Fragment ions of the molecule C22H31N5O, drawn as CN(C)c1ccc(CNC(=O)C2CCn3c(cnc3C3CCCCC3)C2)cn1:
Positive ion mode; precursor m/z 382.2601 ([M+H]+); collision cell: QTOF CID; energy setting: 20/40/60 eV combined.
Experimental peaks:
(382.2629 1.00) C22H32N5O+,(135.0920 0.16) C8H11N2+,(248.1743 0.16) C14H22N3O+,(96.0832 0.13),(203.1553 0.12) C13H19N2+,(108.0809 0.08),(261.0928 0.04),(145.1211 0.04),(182.0832 0.04) C12H10N2+
